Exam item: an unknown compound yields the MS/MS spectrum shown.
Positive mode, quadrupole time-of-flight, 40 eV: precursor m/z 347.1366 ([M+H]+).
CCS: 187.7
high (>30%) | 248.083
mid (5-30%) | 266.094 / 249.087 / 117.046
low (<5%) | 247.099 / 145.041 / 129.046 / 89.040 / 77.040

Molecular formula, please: C17H14N8O
Structure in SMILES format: O=C(NCc1nnn[nH]1)c1nc(-c2ccccc2)n(-c2ccccc2)n1
Name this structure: 1,5-diphenyl-N-[(1H-1,2,3,4-tetrazol-5-yl)methyl]-1H-1,2,4-triazole-3-carboxamide
